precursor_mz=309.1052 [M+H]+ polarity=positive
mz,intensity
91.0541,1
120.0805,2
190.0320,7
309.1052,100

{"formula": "C18H16N2OS", "fragments": "190.0320 C10H8NOS+", "name": "N-BENZYL-N-METHYL-6-(THIOPHEN-2-YL)PYRIDINE-3-CARBOXAMIDE", "smiles": "CN(Cc1ccccc1)C(=O)c1ccc(-c2cccs2)nc1", "instrument": "Orbitrap ID-X", "collision_energy": "NCE 20%"}
